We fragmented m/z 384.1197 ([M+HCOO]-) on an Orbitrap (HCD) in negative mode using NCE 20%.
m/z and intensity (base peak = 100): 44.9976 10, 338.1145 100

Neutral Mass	339.1219
Precursor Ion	C19H18N3O6-
Fragments	338.1145 C18H16N3O4-, 44.9976 CHO2-
Neutral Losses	CH2O2 (formic acid from the adduct) to 338.1145
Formula	C18H17N3O4
Rdbe	12
Groups	ester; amide; methoxy; benzene ring; furan; pyrazole
Smiles	COC(=O)c1ccc(C(=O)NCc2ccc(-c3ccnn3C)o2)cc1
